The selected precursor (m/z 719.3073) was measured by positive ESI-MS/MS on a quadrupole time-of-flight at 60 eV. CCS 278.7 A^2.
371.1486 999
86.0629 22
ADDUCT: [2M+Na]+
FORMULA: C20H20N4O2
PRECURSOR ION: C40H40N8NaO4+
SMILES: Cn1cnn(CC(=O)N2CCCc3cc(-c4ccccc4)ccc32)c1=O
